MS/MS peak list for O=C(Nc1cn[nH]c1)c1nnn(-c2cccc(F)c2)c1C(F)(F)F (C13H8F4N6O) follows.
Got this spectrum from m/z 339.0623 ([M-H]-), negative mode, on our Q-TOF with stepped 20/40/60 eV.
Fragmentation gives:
88.001 4
108.020 4 C4H2N3O-
122.004 35
132.025 3
142.010 48
162.016 100
182.022 27
202.029 65
230.035 69 C9H4F4N3-
339.062 9 C13H7F4N6O-
